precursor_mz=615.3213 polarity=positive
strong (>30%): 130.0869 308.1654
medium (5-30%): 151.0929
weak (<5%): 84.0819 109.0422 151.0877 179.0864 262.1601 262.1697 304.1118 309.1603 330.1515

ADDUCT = [2M+H]+
NEUTRAL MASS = 307.1584
FORMULA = C17H22FNO3
PRECURSOR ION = C34H45F2N2O6+
FRAGMENTS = 308.1654 C17H23FNO3+; 179.0864 C11H12FO+; 130.0869 C6H12NO2+
SMILES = CC(CCc1ccccc1F)C(=O)N1CCC(C)(C(=O)O)C1
INSTRUMENT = Bruker timsTOF Pro 2
COLLISION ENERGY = 40 eV
